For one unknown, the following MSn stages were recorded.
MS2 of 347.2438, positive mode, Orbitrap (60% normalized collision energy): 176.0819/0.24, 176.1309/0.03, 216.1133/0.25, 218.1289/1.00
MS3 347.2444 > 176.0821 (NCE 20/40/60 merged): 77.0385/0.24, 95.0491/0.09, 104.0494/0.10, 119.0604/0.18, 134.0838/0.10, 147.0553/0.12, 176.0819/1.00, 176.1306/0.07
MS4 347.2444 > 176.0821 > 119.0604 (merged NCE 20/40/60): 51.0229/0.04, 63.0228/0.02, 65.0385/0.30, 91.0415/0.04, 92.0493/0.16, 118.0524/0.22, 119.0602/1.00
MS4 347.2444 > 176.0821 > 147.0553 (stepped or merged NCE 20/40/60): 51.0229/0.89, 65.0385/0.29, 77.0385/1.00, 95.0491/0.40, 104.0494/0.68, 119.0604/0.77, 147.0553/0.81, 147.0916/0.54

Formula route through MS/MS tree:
C19H31N4O2+ -(C10H21NO)-> C9H10N3O+ -(C2H3NO)-> C7H7N2+
C19H31N4O2+ -(C10H21NO)-> C9H10N3O+ -(CH3N)-> C8H7N2O+
Adduct	[M+H]+
Formula	C19H30N4O2
Smiles	c1(N2CCCC2)cc(CNC(=O)N2CCOC(C)(CC)C2)cc(C)n1
